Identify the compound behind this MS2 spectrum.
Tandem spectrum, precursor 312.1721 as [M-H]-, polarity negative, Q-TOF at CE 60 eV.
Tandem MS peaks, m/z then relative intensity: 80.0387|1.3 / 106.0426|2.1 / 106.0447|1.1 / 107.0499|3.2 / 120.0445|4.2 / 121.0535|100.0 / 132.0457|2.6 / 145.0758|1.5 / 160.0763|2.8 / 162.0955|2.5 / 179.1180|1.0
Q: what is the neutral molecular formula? C18H23N3O2
Tentative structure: Cc1ccc2c(c1)OC(C)CN2C(=O)c1cc(CC(C)C)n[nH]1
